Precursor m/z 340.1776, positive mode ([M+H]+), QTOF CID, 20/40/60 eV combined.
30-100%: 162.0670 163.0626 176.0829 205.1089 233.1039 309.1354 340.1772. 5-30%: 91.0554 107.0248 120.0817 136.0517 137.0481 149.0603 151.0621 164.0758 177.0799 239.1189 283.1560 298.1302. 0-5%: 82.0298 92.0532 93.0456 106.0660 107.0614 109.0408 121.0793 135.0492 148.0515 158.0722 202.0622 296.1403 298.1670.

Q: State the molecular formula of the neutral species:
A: C18H21N5O2
Q: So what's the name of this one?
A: 2-({3-methyl-[1,2]oxazolo[5,4-d]pyrimidin-4-yl}(propyl)amino)-N-(2-methylphenyl)acetamide
Q: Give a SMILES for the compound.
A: CCCN(CC(=O)Nc1ccccc1C)c1ncnc2onc(C)c12
